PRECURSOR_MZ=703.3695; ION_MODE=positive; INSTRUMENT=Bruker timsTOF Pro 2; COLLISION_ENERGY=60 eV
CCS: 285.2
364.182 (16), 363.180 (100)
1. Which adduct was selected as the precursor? [2M+Na]+
2. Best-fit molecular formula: C19H24N4O2
3. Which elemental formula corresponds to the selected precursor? C38H48N8NaO4+
4. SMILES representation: C(=O)(Nc1ccc(OC(C)C)cc1C)c1ccc(N2CCCC2)nn1
